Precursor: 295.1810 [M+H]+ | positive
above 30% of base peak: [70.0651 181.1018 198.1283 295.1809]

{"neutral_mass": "294.1732", "candidate_formulas": "C19H22N2O (+1.7 ppm), C17H27O2P (-3.9 ppm), C18H27ClO (-4.5 ppm), C13H27ClN2O3 (+9.2 ppm), C16H26N2OS (-9.7 ppm); 16 CHNOPSFCl formulas within 10 ppm", "formula": "C19H22N2O", "smiles": "O=C(NCC(c1ccccc1)c1ccccc1)C1CCCN1", "instrument": "Bruker timsTOF Pro 2", "collision_energy": "20 eV", "ccs": "177.2"}
